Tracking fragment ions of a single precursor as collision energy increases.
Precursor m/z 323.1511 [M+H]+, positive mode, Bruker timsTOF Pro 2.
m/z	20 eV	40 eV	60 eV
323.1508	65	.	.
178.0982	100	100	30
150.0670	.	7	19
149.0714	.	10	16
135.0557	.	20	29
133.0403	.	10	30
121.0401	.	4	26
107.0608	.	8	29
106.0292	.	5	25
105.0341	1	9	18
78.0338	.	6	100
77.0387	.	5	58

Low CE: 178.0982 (C9H12N3O+) most intense. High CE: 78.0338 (C5H4N+) most intense.
- Exercise: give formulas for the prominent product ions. 178.0982 C9H12N3O+; 150.0670 C7H8N3O+; 149.0714 C8H9N2O+; 135.0557 C7H7N2O+; 133.0403 C7H5N2O+; 121.0401 C6H5N2O+; 107.0608 C6H7N2+; 106.0292 C6H4NO+
- Write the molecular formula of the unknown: C18H18N4O2
- What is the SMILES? CCNC(=O)c1ccc(NCc2cc(-c3ccccc3)on2)nc1
